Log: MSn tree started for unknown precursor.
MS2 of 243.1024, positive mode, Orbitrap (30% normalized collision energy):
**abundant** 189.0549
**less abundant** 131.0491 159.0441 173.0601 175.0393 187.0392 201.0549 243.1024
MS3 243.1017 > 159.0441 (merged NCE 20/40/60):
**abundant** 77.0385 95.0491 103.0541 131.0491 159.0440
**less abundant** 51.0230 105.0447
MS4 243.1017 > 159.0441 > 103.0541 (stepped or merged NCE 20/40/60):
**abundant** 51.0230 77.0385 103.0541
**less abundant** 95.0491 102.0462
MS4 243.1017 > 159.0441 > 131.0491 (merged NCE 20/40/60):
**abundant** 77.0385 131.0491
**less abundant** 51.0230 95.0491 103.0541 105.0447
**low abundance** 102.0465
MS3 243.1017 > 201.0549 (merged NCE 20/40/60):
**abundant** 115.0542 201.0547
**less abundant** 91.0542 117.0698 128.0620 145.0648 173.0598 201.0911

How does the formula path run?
C15H15O3+ -(C5H8O)-> C10H7O2+ -(C2O2)-> C8H7+
C15H15O3+ -(C5H8O)-> C10H7O2+ -(CO)-> C9H7O+
C15H15O3+ -(C3H6)-> C12H9O3+
1. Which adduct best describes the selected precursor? [M+H-2H2O]+
2. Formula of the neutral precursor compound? C15H18O5
3. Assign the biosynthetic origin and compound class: Shikimates and Phenylpropanoids / Coumarins
4. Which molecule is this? Meranzin
5. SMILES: COc1ccc2ccc(=O)oc2c1CC(O)C(C)(C)O
